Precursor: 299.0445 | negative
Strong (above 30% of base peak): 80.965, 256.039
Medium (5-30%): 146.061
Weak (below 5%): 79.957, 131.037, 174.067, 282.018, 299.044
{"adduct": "[M-H]-", "candidate_formulas": "C13H8F4N2O2 (-1.4 ppm), C10H12N4O5S (-3.5 ppm), C6H8F4N8S (-3.7 ppm), C10H18ClO6P (-3.9 ppm), C7H14Cl2N6O3 (+4.4 ppm); 33 CHNOPSFCl formulas within 5 ppm", "formula": "C10H12N4O5S", "class": "Organoheterocyclic compounds / Indoles and derivatives", "smiles": "CN1c2cc(O)c(N=NC(N)=O)cc2CC1S(=O)(=O)O", "name": "Carbazochrome sulfonic acid", "instrument": "Orbitrap ID-X", "collision_energy": "NCE 30"}
